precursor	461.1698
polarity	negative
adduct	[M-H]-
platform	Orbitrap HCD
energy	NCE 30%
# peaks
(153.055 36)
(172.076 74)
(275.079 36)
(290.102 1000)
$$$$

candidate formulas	C19H31N2O9P (+0.8 ppm), C17H31ClF3N4O3P (-0.8 ppm), C20H30ClF2N4O2P (+1.7 ppm), C26H26N2O6 (-4.3 ppm); 127 CHNOPSFCl formulas within 5 ppm
formula	C26H26N2O6
fragments	290.102 C15H16NO5-, 172.076 C11H10NO-, 153.055 C8H9O3-
groups	amide; methoxy; benzene ring; pyridine; furan
smiles	o1cccc1CN(Cc1cc2ccc(C)cc2[nH]c1=O)C(=O)c1cc(OC)c(OC)c(OC)c1
